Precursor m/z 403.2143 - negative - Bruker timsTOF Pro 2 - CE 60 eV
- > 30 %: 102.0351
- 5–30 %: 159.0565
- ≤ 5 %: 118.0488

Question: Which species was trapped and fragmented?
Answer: [M-H]-
Question: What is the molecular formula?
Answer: C24H28N4O2
Question: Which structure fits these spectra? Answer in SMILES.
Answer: Cc1nnc(-c2ccc(C(=O)NCc3ccc(CN4CCCCCC4)cc3)cc2)o1
Question: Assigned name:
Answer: N-({4-[(azepan-1-yl)methyl]phenyl}methyl)-4-(5-methyl-1,3,4-oxadiazol-2-yl)benzamide
